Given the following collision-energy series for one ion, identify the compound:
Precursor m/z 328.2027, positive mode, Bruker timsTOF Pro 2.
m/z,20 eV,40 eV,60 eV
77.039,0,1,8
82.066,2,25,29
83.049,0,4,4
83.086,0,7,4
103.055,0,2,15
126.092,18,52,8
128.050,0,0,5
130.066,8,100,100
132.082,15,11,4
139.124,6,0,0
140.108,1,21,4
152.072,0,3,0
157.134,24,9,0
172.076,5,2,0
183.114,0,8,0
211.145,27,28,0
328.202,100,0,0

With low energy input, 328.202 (C19H26N3O2+) is the prominent product ion; with high energy input, 130.066 (C9H8N+) is.
Note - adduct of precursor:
[M+H]+
Molecular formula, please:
C19H25N3O2
Can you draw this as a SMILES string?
c1cccc2c1ccn2CCC(=O)N1CCC(CC(=O)NC)CC1
